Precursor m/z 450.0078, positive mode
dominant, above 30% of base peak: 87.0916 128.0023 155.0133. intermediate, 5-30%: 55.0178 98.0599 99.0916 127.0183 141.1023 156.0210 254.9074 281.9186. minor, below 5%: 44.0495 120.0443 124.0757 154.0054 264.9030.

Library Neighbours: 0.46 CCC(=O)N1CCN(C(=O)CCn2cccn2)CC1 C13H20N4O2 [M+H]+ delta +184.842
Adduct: [M+H]+
Neutral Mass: 449.0003
Formula: C15H17ClIN3O3
Precursor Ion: C15H18ClIN3O3+
Groups: amide; phenol; aniline nitrogen; benzene ring; piperazine; aryl chloride
Name: K-Ras(G12C) inhibitor 12
Smiles: C=CC(=O)N1CCN(C(=O)CNc2cc(I)c(Cl)cc2O)CC1
Instrument: Orbitrap ID-X
Collision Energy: NCE 60
